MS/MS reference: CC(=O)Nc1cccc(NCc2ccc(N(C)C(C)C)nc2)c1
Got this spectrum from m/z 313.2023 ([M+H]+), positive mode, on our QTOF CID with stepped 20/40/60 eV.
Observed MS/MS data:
80.050 39 C5H6N+
92.050 40 C6H6N+
93.058 119 C6H7N+
94.065 111 C6H8N+
105.045 49 C6H5N2+
107.061 81 C6H7N2+
109.076 89 C6H9N2+
121.077 999 C7H9N2+
151.087 55 C8H11N2O+
163.124 711 C10H15N2+
271.156 56 C15H19N4O+
313.203 455 C18H25N4O+
CCS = 173.9
